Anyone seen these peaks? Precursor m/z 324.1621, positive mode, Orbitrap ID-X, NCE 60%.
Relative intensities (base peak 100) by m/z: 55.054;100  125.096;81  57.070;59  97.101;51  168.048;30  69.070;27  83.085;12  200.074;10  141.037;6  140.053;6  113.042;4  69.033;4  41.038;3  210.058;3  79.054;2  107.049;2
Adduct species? [M+H]+
Which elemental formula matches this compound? C17H25NO3S
Structure, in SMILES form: CCc1c(C)sc(NC(=O)C2C(C)(C)C2(C)C)c1C(=O)OC
